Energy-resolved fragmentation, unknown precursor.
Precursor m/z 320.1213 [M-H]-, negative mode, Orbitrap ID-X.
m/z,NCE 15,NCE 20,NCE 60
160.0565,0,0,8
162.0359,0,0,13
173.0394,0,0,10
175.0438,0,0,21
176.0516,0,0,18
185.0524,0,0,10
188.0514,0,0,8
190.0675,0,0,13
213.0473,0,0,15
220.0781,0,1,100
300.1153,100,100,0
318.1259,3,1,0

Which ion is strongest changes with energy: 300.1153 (C16H15FN3O2-) at the low end, 220.0781 (C12H11FNO2-) at the high end.
Q: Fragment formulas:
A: 300.1153 C16H15FN3O2-, 220.0781 C12H11FNO2-, 213.0473 C12H6FN2O-, 190.0675 C11H9FNO-, 176.0516 C10H7FNO-, 175.0438 C10H6FNO-, 162.0359 C9H5FNO-
Q: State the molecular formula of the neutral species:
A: C16H17F2N3O2
Q: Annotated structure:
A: Cn1cc(NC(=O)C2(c3ccc(F)cc3F)CCOCC2)cn1
